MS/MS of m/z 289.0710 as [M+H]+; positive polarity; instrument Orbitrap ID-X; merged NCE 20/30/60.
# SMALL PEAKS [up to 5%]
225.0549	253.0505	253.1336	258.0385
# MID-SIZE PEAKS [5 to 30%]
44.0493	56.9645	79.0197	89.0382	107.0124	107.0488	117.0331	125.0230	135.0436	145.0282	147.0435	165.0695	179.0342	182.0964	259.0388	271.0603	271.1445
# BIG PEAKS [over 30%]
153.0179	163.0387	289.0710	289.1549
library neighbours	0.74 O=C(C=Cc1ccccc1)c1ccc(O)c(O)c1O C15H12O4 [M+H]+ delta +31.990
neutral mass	288.0634
formula	C15H12O6
fragments	163.0387 C9H7O3+; 153.0179 C7H5O4+; 135.0436 C8H7O2+; 117.0331 C8H5O+; 89.0382 C7H5+
np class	Shikimates and Phenylpropanoids / Flavonoids
groups	ketone; phenol; benzene ring
smiles	O=C(C=Cc1ccc(O)c(O)c1)c1ccc(O)c(O)c1O
name	Okanin
